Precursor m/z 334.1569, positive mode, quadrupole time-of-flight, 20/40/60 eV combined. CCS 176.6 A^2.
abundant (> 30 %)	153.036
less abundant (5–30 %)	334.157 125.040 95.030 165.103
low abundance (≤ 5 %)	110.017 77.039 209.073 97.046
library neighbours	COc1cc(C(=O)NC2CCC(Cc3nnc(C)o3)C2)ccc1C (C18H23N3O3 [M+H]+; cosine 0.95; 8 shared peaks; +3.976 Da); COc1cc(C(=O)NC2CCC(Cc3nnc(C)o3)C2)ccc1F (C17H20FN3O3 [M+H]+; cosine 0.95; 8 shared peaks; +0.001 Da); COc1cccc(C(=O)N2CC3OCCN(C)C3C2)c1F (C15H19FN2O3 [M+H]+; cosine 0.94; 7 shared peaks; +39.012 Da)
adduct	[M+H]+
neutral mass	333.1489
formula	C17H20FN3O3
fragments	153.036 C8H6FO2+, 125.040 C7H6FO+, 95.030 C6H4F+
smiles	COc1ccc(C(=O)NC2CCC(Cc3nnc(C)o3)C2)cc1F
name	3-fluoro-4-methoxy-N-[(1S,3R)-3-[(5-methyl-1,3,4-oxadiazol-2-yl)methyl]cyclopentyl]benzamide
